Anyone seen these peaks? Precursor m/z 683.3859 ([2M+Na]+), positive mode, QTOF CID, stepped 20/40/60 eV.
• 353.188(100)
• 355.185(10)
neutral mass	330.1977
formula	C16H30N2O3S
name	N-(cyclooctylmethyl)-1-methanesulfonylpiperidine-2-carboxamide
smiles	CS(=O)(=O)N1CCCCC1C(=O)NCC1CCCCCCC1
